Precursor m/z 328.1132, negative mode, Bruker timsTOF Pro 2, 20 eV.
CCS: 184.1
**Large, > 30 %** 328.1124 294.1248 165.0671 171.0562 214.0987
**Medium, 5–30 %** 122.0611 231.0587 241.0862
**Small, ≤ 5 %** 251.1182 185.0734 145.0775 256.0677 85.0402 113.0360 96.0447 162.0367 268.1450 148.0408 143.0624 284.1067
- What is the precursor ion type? [M-H]-
- Predicted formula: C17H19N3O2S
- Give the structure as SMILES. CC12CCC(=O)N1C(C(=O)NCc1cc3ccccc3[nH]1)CS2
